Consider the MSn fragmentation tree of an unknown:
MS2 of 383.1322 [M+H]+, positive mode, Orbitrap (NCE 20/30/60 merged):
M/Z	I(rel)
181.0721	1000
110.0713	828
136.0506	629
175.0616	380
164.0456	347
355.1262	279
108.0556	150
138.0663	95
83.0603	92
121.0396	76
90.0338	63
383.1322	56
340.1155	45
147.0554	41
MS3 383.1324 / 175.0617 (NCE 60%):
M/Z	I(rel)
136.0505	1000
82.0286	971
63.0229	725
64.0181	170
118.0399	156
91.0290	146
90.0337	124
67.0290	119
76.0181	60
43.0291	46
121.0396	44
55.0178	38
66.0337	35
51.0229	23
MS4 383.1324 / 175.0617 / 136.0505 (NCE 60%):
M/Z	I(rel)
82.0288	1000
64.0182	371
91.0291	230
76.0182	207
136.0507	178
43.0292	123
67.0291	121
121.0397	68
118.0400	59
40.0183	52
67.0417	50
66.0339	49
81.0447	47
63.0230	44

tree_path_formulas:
C15H15N10O3+, minus C7H8N6O2 gives C8H7N4O+, minus C2HN gives C6H6N3O+
Formula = C15H14N10O3
Smiles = Cn1ccnc1C1(CNC(=O)c2ccc(-c3nn[nH]n3)cn2)NC(=O)NC1=O
